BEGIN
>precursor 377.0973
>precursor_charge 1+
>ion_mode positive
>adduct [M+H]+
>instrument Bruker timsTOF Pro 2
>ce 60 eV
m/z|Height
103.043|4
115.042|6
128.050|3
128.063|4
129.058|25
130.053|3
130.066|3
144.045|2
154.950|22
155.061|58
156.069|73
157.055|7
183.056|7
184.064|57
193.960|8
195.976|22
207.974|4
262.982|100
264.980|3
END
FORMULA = C17H21BrN4O
RDBE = 9
SMILES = Brc1cccc(-n2ncc(C(=O)N3CCC(N)CC3C)c2C)c1
